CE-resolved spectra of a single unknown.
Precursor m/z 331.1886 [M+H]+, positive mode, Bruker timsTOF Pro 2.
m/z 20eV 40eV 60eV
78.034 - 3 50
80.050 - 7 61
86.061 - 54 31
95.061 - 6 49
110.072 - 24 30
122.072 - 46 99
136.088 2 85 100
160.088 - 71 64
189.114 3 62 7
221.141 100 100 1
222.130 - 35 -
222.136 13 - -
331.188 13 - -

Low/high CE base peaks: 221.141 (C11H17N4O+) / 136.088 (C7H10N3+).
Assign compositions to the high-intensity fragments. 221.141 C11H17N4O+, 189.114 C10H13N4+, 160.088 C9H10N3+, 136.088 C7H10N3+, 122.072 C6H8N3+, 110.072 C5H8N3+, 95.061 C5H7N2+, 86.061 C4H8NO+
Neutral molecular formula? C16H22N6O2
Compound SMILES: COC1CC(c2nc(C3CC3)n[nH]2)N(Cc2noc(C3CC3)n2)C1
